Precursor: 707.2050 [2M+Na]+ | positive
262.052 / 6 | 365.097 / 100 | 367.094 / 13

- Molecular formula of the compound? C15H22N2O3S2
- Instrument: Bruker timsTOF Pro 2
- CE: 40 eV
- CCS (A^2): 267.9
